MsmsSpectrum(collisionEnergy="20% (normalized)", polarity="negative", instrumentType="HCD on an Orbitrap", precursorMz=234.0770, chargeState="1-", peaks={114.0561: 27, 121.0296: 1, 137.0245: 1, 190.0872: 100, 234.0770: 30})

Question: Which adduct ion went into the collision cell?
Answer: [M-H]-
Question: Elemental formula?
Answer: C12H13NO4
Question: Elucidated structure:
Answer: O=C(O)C1CCCN1C(=O)c1ccccc1O
Question: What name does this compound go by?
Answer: 1-(2-hydroxybenzoyl)pyrrolidine-2-carboxylic acid
